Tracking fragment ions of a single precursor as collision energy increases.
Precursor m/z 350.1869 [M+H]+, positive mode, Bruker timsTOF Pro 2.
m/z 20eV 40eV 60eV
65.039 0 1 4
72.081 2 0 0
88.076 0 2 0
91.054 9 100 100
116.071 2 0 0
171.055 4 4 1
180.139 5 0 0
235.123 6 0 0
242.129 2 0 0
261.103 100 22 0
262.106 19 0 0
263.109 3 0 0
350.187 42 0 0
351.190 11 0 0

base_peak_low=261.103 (C17H13N2O+); base_peak_high=91.054 (C7H7+)
1. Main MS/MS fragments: 261.103 C17H13N2O+, 91.054 C7H7+
2. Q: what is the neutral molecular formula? C21H23N3O2
3. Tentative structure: CCN(CCO)C(=O)c1cn(Cc2ccccc2)nc1-c1ccccc1
